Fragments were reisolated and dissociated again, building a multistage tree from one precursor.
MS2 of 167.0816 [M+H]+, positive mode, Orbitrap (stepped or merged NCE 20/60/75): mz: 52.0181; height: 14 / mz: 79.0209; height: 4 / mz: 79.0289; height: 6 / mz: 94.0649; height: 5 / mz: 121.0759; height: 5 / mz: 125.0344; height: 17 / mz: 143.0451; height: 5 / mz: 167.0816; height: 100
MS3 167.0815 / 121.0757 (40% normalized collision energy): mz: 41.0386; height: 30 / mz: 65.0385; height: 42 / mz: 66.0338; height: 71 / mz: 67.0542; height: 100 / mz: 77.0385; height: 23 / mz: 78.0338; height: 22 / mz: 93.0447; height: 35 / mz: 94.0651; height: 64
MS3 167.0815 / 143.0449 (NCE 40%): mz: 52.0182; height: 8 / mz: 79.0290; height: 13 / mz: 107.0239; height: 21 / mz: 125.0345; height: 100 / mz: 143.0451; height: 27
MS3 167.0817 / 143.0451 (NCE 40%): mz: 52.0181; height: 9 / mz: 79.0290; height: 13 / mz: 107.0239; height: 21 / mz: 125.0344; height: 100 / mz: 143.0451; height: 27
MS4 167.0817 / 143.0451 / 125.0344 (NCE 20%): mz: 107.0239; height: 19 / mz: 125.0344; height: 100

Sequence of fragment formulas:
C8H11N2O2+, minus CH2O2 gives C7H9N2+
Question: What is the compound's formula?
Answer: C8H10N2O2
Question: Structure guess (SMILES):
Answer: O=C(O)c1cn2c(n1)CCCC2
